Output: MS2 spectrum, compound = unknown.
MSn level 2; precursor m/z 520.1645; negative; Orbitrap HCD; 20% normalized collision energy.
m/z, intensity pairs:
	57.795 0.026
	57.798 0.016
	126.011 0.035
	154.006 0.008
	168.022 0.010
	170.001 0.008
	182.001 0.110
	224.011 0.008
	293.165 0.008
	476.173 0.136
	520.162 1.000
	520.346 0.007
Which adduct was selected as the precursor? [M-H]-. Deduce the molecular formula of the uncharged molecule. C28H28ClN3O5. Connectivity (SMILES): O=C(COCC(=O)N1CCN(C(c2ccccc2)c2ccccc2)CC1)Nc1ccc(Cl)cc1C(=O)O.
